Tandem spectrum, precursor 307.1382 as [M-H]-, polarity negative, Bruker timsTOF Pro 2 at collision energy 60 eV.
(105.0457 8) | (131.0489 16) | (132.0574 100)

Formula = C15H18F2N4O
Smiles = O=C(NCCC1CCC(F)(F)C1)Nc1ccc2nccn2c1
